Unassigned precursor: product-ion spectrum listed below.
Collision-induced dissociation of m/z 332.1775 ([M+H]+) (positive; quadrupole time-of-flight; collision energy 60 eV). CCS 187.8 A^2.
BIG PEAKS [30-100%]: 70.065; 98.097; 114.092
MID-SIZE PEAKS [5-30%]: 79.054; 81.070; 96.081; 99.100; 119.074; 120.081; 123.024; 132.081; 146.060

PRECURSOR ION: C18H23FN3O2+
FORMULA: C18H22FN3O2
GROUPS: tertiary amine, benzene ring, piperidine, aryl fluoride
SMILES: C1(COC2CCN(Cc3nnc(-c4ccc(F)cc4)o3)CC2)CC1
NAME: 4-(cyclopropylmethoxy)-1-{[5-(4-fluorophenyl)-1,3,4-oxadiazol-2-yl]methyl}piperidine
